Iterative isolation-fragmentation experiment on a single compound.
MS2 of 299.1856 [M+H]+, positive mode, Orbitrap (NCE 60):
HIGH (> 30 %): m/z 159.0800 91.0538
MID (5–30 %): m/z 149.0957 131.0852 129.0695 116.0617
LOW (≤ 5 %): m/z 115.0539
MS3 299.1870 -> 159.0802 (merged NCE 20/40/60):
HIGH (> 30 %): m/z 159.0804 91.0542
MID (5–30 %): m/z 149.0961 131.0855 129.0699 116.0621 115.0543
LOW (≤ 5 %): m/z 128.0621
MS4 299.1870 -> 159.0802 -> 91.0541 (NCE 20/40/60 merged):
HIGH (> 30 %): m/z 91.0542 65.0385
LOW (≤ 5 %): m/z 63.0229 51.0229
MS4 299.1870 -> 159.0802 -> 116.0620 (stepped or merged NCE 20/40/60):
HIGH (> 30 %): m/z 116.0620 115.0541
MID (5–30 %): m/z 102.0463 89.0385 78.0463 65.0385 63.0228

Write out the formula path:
C17H23N4O+ -(C6H12N4)-> C11H11O+ -(C4H4O)-> C7H7+
C17H23N4O+ -(C6H12N4)-> C11H11O+ -(C2H3O)-> C9H8+
{"formula": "C17H22N4O", "smiles": "CC(C)n1cnnc1CNC(=O)c1ccc2c(c1)CCCC2"}
